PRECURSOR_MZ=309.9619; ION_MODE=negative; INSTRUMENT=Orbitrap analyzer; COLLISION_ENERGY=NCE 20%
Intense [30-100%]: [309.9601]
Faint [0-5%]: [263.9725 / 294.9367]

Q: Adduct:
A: [M-H]-
Q: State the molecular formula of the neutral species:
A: C12H7Cl2N3OS
Q: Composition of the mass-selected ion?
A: C12H6Cl2N3OS-
Q: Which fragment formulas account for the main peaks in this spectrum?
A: 294.9367 C11H3Cl2N3OS-
Q: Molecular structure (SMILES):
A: CSc1nc(-c2ccc(Cl)cc2Cl)[nH]c(=O)c1C#N
